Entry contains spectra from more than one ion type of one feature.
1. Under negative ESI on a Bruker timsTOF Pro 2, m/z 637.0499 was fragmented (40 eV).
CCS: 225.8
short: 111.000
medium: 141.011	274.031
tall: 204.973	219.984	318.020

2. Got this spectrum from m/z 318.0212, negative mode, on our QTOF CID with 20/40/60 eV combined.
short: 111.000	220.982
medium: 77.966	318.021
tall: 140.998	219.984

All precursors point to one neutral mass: 319.0286 from 637.0499 as [2M-H]-, 319.0285 from 318.0212 as [M-H]-.
1. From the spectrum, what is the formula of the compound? C12H14ClNO5S
2. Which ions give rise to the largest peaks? from the [M-H]- precursor, 219.984 C7H7ClNO3S-; 77.966 NO2S-
3. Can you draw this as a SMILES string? COc1ccc(Cl)cc1S(=O)(=O)NC1CC(C(=O)O)C1
